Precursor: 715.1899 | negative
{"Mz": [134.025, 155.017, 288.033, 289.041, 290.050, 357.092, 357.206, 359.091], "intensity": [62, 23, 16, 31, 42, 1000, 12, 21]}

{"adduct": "[2M-H]-", "neutral_mass": "358.0987", "formula": "C18H18N2O4S", "fragments": "290.050 C14H12NO4S-, 134.025 C7H4NO2-", "smiles": "CS(=O)(=O)c1cccc(C(=O)Nc2cccc(OCCCC#N)c2)c1", "instrument": "Bruker timsTOF Pro 2", "collision_energy": "20/40/60 eV combined", "ccs": "257.9"}
